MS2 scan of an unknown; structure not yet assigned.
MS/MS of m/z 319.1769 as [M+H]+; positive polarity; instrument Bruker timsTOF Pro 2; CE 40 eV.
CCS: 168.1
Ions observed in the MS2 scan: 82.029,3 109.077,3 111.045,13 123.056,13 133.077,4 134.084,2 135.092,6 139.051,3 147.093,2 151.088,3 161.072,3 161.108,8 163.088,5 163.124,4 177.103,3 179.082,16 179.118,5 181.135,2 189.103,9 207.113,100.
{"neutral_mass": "318.1692", "formula": "C16H22N4O3", "smiles": "CCn1ccnc1C1OCCCC1C(=O)N(C)Cc1ccon1"}
